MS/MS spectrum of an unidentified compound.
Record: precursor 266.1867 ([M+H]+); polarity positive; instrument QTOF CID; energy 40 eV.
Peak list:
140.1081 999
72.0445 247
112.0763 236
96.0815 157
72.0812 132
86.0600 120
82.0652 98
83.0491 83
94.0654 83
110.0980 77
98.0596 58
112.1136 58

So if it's [M+H]+, the molecule itself is 266.1867 - 1.0073 = 265.1794 Da.
The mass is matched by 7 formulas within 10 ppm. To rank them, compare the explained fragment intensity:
C14H23N3O2 +1.5 ppm, 100%
C7H23N9S -1.1 ppm, 96%
C7H20FN9O +7.3 ppm, 96%
C9H24ClN7 +4.7 ppm, 24%
Highest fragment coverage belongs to C14H23N3O2, which deviates by +1.5 ppm and has RDBE 5.
Fragments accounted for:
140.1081 C8H14NO+, loss of C6H10N2O
112.0763 C6H10NO+, loss of C8H14N2O
96.0815 C6H10N+, loss of C8H14N2O2
72.0812 C4H10N+, loss of C10H14N2O2
72.0445 C3H6NO+, loss of C11H18N2O
Everything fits CC(C)(C)c1nc(CN2CCOCC3(CC3)C2)no1, a C14H23N3O2 molecule.
